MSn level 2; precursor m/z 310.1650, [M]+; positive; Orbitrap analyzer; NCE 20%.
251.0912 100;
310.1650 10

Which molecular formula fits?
C16H24NO5+
Which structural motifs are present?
ester, phenol, methoxy, quaternary ammonium, benzene ring
Predicted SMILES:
COc1cc(C=CC(=O)OCC[N+](C)(C)C)cc(OC)c1O
Compound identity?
sinapine iodide
Usual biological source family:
Brassicaceae
